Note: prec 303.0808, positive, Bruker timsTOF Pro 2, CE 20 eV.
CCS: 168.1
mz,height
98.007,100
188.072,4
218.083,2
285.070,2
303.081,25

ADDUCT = [M+H]+
FORMULA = C15H14N2O3S
PRECURSOR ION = C15H15N2O3S+
FRAGMENTS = 188.072 C11H10NO2+; 98.007 C4H4NS+
SMILES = O=C(OCc1cncs1)c1cccc(N2CCCC2=O)c1
